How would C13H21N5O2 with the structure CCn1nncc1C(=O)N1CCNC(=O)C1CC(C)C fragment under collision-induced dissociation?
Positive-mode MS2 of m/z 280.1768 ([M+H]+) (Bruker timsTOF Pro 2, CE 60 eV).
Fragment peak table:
70.0290: 304 <C3H4NO+>
71.0607: 759 <C3H7N2+>
80.0505: 494 <C5H6N+>
82.0652: 429 <C5H8N+>
83.0613: 262 <C4H7N2+>
85.0763: 386 <C4H9N2+>
87.0557: 1000 <C3H7N2O+>
93.0586: 241 <C6H7N+>
94.0656: 514 <C6H8N+>
95.0245: 256 <C4H3N2O+>
95.0611: 227 <C5H7N2+>
96.0199: 225 <C3H2N3O+>
96.0450: 303 <C5H6NO+>
96.0817: 231 <C6H10N+>
97.0765: 508 <C5H9N2+>
98.0975: 322 <C6H12N+>
99.0562: 453 <C4H7N2O+>
109.0771: 251 <C6H9N2+>
122.0711: 530
137.0712: 303 <C7H9N2O+>
Collision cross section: 165.5
